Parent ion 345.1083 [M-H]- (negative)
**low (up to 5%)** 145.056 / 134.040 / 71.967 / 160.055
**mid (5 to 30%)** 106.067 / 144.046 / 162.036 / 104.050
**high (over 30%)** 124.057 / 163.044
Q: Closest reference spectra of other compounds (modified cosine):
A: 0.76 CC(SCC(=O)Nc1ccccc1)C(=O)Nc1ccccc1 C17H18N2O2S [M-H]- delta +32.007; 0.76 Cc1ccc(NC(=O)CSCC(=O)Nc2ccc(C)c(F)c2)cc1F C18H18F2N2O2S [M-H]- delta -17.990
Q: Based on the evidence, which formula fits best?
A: C18H19FN2O2S
Q: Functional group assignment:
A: amide; thioether; benzene ring; aryl fluoride
Q: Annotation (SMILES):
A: Cc1ccc(NC(=O)CSCC(=O)Nc2cc(F)ccc2C)cc1
Q: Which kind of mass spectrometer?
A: Bruker timsTOF Pro 2
Q: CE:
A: 60 eV
Q: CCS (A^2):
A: 183.2
